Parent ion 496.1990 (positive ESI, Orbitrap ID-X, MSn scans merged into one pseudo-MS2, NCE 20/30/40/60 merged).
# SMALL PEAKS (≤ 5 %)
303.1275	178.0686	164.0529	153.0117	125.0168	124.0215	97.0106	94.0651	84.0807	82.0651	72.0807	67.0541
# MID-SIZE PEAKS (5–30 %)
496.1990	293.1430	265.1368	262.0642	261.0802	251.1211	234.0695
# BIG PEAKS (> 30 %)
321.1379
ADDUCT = [M+H]+
NEUTRAL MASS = 495.1916
FORMULA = C23H28F3N5O2S
FRAGMENTS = 321.1379 C15H21N4O2S+; 293.1430 C14H21N4OS+; 262.0642 C12H12N3O2S+
GROUPS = amide, thioether, benzene ring, piperidine, trifluoromethyl
SMILES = C1CC(C(=O)NCCC)CN(c2ccc(SCC(=O)NCc3ccc(C(F)(F)F)cc3)nn2)C1
